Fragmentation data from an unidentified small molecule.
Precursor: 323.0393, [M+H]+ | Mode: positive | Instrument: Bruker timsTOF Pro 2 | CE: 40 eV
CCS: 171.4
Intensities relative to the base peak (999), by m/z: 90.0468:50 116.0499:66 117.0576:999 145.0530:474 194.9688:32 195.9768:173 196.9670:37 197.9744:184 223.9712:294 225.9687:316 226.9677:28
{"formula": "C14H15BrN2O2", "smiles": "O=C(NC1C2COCC21)c1cc(Br)cnc1C1CC1"}
